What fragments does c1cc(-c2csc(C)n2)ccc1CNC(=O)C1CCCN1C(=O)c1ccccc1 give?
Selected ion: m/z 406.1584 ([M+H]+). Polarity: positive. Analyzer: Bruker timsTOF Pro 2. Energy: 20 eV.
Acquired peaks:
mz 105.0339 intensity 8 "C7H5O+"; mz 174.0922 intensity 85 "C11H12NO+"; mz 188.0537 intensity 37 "C11H10NS+"; mz 190.0505 intensity 2; mz 202.0871 intensity 100 "C12H12NO2+"; mz 406.1590 intensity 6 "C23H24N3O2S+".
